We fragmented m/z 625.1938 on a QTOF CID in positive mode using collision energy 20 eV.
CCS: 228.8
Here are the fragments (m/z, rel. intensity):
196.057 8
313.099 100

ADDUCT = [2M+H]+
NEUTRAL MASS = 312.0922
FORMULA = C14H14F2N2O4
SMILES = CC(C(=O)O)C(=O)NC1CC(=O)N(c2c(F)cccc2F)C1
NAME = 2-{[1-(2,6-difluorophenyl)-5-oxopyrrolidin-3-yl]carbamoyl}-2-methylacetic acid
